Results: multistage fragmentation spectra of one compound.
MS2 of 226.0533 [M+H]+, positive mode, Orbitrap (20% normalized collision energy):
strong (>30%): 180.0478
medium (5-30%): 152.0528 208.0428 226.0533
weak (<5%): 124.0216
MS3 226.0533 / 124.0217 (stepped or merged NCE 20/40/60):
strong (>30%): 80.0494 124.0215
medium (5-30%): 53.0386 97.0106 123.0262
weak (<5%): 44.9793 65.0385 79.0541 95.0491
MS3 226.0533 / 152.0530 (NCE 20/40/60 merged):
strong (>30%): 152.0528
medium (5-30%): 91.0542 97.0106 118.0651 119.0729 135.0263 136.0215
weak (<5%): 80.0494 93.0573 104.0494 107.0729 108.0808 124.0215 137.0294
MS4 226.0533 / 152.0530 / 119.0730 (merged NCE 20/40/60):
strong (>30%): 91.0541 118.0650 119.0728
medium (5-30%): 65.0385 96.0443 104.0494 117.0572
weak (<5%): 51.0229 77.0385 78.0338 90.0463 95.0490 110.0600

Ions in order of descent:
C10H12NO3S+, minus C4H6O3 gives C6H6NS+
C10H12NO3S+, minus C2H2O3 gives C8H10NS+, minus HS gives C8H9N+
Formula: C10H11NO3S
Name: 2-{5-oxo-4H,5H,6H,7H,8H-thieno[3,2-b]azepin-4-yl}acetic acid
Smiles: O=C(O)CN1C(=O)CCCc2sccc21
